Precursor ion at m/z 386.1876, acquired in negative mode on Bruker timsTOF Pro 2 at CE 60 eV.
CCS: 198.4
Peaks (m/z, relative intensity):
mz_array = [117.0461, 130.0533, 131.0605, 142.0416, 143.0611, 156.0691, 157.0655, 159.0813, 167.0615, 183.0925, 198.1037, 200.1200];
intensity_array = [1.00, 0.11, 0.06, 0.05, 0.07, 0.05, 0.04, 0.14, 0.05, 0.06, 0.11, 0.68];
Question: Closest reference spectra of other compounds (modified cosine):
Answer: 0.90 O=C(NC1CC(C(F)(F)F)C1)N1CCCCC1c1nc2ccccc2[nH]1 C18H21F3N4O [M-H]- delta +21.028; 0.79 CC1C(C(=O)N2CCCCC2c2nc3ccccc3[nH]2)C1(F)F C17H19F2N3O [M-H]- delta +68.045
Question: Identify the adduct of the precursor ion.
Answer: [M-H]-
Question: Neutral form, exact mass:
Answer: 387.1947
Question: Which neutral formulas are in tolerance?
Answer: C24H25N3O2 (+0.5 ppm), C22H24F3N3 (+6.8 ppm), C12H22F5N9 (+7.9 ppm); 72 CHNOPSFCl formulas within 10 ppm
Question: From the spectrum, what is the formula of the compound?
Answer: C24H25N3O2
Question: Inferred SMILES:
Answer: c12ccccc1[nH]c(C1CCCCN1C(=O)C1CC13CCOc1ccccc13)n2
